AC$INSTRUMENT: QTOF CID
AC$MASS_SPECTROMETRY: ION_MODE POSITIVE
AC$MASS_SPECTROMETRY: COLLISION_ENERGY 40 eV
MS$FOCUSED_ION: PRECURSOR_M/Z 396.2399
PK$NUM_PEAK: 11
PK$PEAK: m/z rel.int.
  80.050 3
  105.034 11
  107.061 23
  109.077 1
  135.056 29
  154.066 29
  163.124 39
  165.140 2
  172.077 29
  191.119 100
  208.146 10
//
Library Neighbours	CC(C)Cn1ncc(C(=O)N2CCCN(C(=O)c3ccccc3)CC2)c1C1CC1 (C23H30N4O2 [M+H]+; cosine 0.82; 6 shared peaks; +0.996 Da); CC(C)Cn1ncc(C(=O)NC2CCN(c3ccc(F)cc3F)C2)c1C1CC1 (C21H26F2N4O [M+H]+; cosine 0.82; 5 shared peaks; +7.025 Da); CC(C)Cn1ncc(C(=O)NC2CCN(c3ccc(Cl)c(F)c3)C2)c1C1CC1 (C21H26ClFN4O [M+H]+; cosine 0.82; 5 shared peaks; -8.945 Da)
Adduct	[M+H]+
Candidate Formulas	C22H29N5O2 (+1.3 ppm), C17H30ClN9 (+3.4 ppm), C18H35ClFN3O3 (-6.3 ppm), C19H39ClNO3P (-7.6 ppm), C14H30FN7O5 (+8.5 ppm); 35 CHNOPSFCl formulas within 10 ppm
Formula	C22H29N5O2
Fragments	191.119 C11H15N2O+, 172.077 C11H10NO+, 163.124 C10H15N2+
Rdbe	11
Smiles	CC(C)Cn1ncc(C(=O)NC2CCN(c3ccccc3C(N)=O)C2)c1C1CC1
